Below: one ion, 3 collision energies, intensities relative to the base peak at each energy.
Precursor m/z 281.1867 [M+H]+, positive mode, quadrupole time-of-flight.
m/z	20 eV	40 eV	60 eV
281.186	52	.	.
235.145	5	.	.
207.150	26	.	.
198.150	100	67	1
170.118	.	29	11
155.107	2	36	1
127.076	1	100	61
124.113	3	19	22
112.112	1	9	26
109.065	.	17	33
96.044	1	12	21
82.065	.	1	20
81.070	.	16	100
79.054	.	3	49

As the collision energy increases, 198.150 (C11H20NO2+) gives way to 81.070 (C6H9+) as the dominant ion.
- List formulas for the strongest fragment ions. 207.150 C12H19N2O+; 198.150 C11H20NO2+; 170.118 C9H16NO2+; 155.107 C9H15O2+; 127.076 C7H11O2+; 124.113 C8H14N+; 112.112 C7H14N+; 109.065 C7H9O+
- Which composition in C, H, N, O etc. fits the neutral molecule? C15H24N2O3
- Candidate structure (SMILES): CCOC(=O)C1(C(C)C)CCN(Cc2ncc(C)o2)C1
- Which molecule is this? ethyl 1-[(5-methyl-1,3-oxazol-2-yl)methyl]-3-(propan-2-yl)pyrrolidine-3-carboxylate
